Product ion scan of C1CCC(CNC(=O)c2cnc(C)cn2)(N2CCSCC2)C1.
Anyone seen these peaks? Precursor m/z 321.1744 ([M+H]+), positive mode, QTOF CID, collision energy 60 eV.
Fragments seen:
66.0344 64
76.0221 122 C2H6NS+
77.0390 56 C6H5+
79.0547 263 C6H7+
81.0704 301 C6H9+
93.0451 999 C5H5N2+
104.0532 170 C4H10NS+
121.0399 120 C6H5N2O+
Collision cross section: 176.9
